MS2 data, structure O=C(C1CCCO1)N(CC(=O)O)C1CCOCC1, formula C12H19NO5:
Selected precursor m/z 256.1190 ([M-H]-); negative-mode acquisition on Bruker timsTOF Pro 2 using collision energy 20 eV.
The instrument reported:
| m/z | rel. int. | ion |
|---|---|---|
| 99.046 | 8 | C5H7O2- |
| 128.072 | 30 | C6H10NO2- |
| 134.098 | 13 | C9H12N- |
| 154.124 | 6 | C9H16NO- |
| 156.103 | 6 | C8H14NO2- |
| 158.082 | 4 | C7H12NO3- |
| 164.108 | 17 | C10H14NO- |
| 182.119 | 43 | C10H16NO2- |
| 184.098 | 37 | C9H14NO3- |
| 184.134 | 7 | C10H18NO2- |
| 212.130 | 7 | C11H18NO3- |
| 256.120 | 100 | C12H18NO5- |
CCS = 162.5
